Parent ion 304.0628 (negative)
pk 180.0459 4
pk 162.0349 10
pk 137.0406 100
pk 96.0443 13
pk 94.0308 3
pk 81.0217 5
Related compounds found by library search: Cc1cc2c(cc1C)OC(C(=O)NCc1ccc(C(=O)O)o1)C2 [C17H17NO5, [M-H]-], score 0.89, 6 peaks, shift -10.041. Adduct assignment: [M-H]-. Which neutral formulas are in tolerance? C15H12FNO5 (+0.4 ppm), C10H16ClN5O2S (-4.1 ppm), C12H12N5O3P (+7.5 ppm), C10H18F3NO2S2 (-9.9 ppm); 59 CHNOPSFCl formulas within 10 ppm. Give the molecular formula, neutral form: C15H12FNO5. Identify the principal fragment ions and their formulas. 137.0406 C8H6FO-, 96.0443 C5H6NO-, 81.0217 C4H3NO-. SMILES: c1(F)cccc2c1OC(C(=O)NCc1ccc(C(=O)O)o1)C2. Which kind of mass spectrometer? Bruker timsTOF Pro 2. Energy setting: 60 eV. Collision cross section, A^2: 177.9.
